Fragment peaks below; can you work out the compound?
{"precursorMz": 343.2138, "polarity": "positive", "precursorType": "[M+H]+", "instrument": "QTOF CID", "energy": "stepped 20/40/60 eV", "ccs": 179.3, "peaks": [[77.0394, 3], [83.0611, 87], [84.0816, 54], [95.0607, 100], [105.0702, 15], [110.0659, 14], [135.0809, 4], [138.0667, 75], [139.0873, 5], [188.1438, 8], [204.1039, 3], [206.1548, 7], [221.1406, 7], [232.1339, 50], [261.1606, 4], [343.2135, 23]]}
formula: C19H26N4O2
smiles: Cc1cccc(C)c1OC1CCN(C(=O)NCc2cnn(C)c2)CC1
